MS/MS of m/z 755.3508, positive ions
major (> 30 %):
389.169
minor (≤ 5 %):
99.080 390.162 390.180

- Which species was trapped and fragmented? [2M+Na]+
- Neutral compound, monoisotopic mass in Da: 366.1804
- What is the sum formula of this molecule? C19H22N6O2
- PRECURSOR_FORMULA: C38H44N12NaO4+
- Propose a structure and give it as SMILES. Cc1ccnc(-c2noc(C3CCc4nnn(C5CCOCC5)c4C3)n2)c1
- Instrument: Bruker timsTOF Pro 2
- Collision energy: 20 eV
